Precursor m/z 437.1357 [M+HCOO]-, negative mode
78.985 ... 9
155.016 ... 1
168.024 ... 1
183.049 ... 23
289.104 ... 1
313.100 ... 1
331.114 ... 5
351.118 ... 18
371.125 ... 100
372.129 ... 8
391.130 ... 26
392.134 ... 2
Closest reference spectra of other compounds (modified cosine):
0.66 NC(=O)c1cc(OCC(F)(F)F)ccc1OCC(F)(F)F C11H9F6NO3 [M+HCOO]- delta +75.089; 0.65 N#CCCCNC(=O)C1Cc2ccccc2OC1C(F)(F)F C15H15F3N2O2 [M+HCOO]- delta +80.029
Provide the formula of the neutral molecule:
C17H23F3N2O3S
How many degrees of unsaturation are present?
6
Please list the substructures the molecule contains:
amide, sulfone, tertiary amine, benzene ring, piperidine, trifluoromethyl
Annotated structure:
CCc1ccc(C(=O)NC2CCCN(CC(F)(F)F)C2)cc1S(C)(=O)=O
Which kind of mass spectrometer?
Bruker timsTOF Pro 2
Energy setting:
40 eV
CCS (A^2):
201.3
